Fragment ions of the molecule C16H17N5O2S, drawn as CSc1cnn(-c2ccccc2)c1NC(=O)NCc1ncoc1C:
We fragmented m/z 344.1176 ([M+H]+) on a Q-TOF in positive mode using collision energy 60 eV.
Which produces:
(132.0683 | 1.000); (131.0607 | 0.749); (157.0638 | 0.689); (96.0448 | 0.670) C5H6NO+; (162.0254 | 0.669); (142.0531 | 0.660) C9H6N2+; (185.0590 | 0.615); (129.0452 | 0.591)
